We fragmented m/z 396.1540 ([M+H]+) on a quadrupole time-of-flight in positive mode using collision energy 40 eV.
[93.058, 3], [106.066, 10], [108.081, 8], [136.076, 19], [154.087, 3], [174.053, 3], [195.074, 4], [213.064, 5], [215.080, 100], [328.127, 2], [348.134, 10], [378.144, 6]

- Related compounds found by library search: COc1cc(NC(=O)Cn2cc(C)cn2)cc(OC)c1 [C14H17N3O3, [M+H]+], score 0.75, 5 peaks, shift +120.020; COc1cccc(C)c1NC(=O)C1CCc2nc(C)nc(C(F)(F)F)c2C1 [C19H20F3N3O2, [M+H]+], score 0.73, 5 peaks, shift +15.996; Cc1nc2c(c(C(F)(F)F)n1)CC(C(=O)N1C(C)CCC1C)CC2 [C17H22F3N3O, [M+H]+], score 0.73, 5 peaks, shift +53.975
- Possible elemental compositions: C11H27FN3O9P (-0.4 ppm), C12H26ClF3N5O2P (+0.6 ppm), C19H20F3N3O3 (+2.7 ppm), C11H19F6N7O2 (-9.4 ppm); 128 CHNOPSFCl formulas within 10 ppm
- Formula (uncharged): C19H20F3N3O3
- Give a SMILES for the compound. FC(F)(F)c1nc(C)nc2c1CC(C(=O)Nc1ccc(OC)c(CO)c1)CC2
- Annotated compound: N-[3-(hydroxymethyl)-4-methoxyphenyl]-2-methyl-4-(trifluoromethyl)-5,6,7,8-tetrahydroquinazoline-6-carboxamide
